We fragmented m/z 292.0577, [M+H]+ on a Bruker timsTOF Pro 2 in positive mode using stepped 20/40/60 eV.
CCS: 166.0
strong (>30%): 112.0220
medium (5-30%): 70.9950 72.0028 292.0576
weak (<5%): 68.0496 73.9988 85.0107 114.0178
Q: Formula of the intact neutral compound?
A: C13H13N3OS2
Q: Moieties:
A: thiophene, thiazole, pyrimidine
Q: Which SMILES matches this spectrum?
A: CCc1cc2c(=O)n(Cc3nc(C)cs3)cnc2s1
